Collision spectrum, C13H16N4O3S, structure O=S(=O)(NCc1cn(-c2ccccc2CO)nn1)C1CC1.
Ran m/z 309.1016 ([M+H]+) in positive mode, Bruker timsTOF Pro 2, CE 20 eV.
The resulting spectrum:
291.091 100 C13H15N4O2S+
130.065 54
309.102 20 C13H17N4O3S+
142.064 18
132.082 17
158.084 12
157.077 10 C10H9N2+
160.076 10
